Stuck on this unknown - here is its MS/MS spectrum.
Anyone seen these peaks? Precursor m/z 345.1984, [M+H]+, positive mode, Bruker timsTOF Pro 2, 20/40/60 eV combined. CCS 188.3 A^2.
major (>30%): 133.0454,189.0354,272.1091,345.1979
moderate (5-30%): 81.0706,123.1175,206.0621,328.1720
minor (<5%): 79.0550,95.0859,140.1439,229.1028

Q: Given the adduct [M+H]+, what is the neutral mass? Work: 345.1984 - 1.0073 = 344.1911 Da.
Elemental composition C20H25FN2O2 (+3.2 ppm, RDBE 9), picked from 39 formulas within 10 ppm.
With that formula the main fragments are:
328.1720 C20H23FNO2+, loss of ammonia (H3N)
272.1091 C16H15FNO2+, loss of C4H11N
206.0621 C11H9FNO2+, loss of C9H17N
189.0354 C11H6FO2+, loss of C9H20N2
133.0454 C9H6F+, loss of C11H20N2O2
123.1175 C9H15+, loss of C11H11FN2O2
81.0706 C6H9+, loss of C14H17FN2O2
Pretty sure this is CC1(C)CC(NC(=O)c2ccc(-c3ccc(F)cc3)o2)CC(C)(C)N1 - formula checks out as C20H25FN2O2.
